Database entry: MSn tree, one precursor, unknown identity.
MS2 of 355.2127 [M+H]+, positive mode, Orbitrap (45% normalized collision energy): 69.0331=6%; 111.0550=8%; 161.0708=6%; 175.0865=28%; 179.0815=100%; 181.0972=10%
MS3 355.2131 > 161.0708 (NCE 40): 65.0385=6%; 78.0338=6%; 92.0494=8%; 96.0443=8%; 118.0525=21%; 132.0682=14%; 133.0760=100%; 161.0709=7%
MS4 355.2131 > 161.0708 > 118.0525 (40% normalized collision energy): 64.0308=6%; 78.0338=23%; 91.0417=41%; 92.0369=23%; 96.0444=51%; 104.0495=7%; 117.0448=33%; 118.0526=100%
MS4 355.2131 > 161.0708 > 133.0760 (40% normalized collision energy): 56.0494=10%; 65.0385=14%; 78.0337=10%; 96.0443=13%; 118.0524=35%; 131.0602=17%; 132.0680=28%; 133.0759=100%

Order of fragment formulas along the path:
C20H27N4O2+ -(C11H18N2O)-> C9H9N2O+ -(C2H3O)-> C7H6N2+
C20H27N4O2+ -(C11H18N2O)-> C9H9N2O+ -(CO)-> C8H9N2+
Q: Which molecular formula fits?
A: C20H26N4O2
Q: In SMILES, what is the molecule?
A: Cn1ccnc1C1OCCC1C(=O)N1CCCN(c2ccccc2)CC1
